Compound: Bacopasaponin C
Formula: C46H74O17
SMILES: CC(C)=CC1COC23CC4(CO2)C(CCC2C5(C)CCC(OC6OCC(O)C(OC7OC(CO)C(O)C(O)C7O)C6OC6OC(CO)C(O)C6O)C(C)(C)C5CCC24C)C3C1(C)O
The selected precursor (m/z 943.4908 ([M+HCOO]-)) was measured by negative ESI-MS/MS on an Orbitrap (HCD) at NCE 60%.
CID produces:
mz|rel. int.|ion
55.0187|6|C3H3O-
59.0136|97|C2H3O2-
71.0136|89|C3H3O2-
73.0293|24|C3H5O2-
83.0137|25|C4H3O2-
85.0293|64|C4H5O2-
89.0243|20|C3H5O3-
95.0138|9|C5H3O2-
99.0088|8|C4H3O3-
101.0243|100|C4H5O3-
113.0244|34|C5H5O3-
131.0350|42|C5H7O4-
